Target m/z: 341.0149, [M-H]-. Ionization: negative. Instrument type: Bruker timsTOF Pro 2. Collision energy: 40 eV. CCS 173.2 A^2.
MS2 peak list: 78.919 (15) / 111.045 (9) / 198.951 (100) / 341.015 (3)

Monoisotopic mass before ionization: 342.0215. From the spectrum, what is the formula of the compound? C13H15BrN2O4. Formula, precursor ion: C13H14BrN2O4-. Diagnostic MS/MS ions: 78.919 = bromide. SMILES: O=C(O)CC1(NC(=O)c2ccc(Br)cn2)CCOCC1. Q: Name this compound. 2-[4-(5-bromopyridine-2-amido)oxan-4-yl]acetic acid.
